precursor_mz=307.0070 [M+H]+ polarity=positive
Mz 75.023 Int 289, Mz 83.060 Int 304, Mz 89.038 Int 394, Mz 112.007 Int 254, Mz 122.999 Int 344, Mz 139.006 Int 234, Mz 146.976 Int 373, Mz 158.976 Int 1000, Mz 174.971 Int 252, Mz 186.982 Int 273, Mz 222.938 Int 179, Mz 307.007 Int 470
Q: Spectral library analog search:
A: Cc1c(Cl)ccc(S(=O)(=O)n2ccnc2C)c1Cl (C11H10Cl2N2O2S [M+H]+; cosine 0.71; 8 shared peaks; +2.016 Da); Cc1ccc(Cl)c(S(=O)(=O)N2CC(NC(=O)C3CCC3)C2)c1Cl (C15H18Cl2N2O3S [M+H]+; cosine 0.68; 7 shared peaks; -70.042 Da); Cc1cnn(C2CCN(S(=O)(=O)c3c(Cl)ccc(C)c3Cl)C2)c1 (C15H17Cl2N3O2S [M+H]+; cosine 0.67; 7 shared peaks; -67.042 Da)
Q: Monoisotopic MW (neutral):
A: 305.9997
Q: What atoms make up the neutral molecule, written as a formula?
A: C11H12Cl2N2O2S
Q: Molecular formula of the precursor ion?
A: C11H13Cl2N2O2S+
Q: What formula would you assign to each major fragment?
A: 158.976 C7H5Cl2+, 146.976 C6H5Cl2+, 122.999 C7H4Cl+, 89.038 C7H5+, 83.060 C4H7N2+
Q: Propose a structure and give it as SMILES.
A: CC1=NCCN1S(=O)(=O)c1cc(C)c(Cl)cc1Cl
Q: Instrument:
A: Orbitrap ID-X, MSn scans merged into one pseudo-MS2
Q: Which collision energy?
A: NCE 20/40/45/60 merged
